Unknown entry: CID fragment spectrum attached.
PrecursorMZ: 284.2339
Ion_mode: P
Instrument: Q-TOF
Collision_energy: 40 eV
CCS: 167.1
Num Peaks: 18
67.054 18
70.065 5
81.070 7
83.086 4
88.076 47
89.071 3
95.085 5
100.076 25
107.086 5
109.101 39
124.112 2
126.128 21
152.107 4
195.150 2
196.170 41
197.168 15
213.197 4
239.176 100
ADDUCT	[M+H]+
NEUTRAL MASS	283.2260
PRECURSOR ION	C15H30N3O2+
FORMULA	C15H29N3O2
SMILES	CCNC(=O)NCC1(CN2CCOCC2)CCCCC1
